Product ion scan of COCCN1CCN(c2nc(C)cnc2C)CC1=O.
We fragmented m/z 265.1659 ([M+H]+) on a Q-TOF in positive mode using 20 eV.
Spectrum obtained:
Mz 102.0917 Int 22 [C5H12NO+]
Mz 109.0764 Int 7 [C6H9N2+]
Mz 136.0870 Int 5 [C7H10N3+]
Mz 148.0875 Int 2 [C8H10N3+]
Mz 150.1031 Int 52 [C8H12N3+]
Mz 162.1032 Int 7 [C9H12N3+]
Mz 164.0829 Int 8 [C8H10N3O+]
Mz 164.1187 Int 44 [C9H14N3+]
Mz 205.1444 Int 3 [C11H17N4+]
Mz 233.1405 Int 59 [C12H17N4O+]
Mz 237.1716 Int 45 [C12H21N4O+]
Mz 265.1665 Int 100 [C13H21N4O2+]
